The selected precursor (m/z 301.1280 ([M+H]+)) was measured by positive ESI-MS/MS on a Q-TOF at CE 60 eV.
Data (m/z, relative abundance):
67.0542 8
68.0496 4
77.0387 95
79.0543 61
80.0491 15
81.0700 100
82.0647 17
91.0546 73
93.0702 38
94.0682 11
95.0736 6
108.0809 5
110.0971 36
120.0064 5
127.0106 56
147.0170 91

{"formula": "C13H15F3N4O", "groups": "amide; secondary amine; pyrrolidine; pyrimidine; trifluoromethyl", "smiles": "O=C(NC12CCCC1CNC2)c1cc(C(F)(F)F)ncn1"}
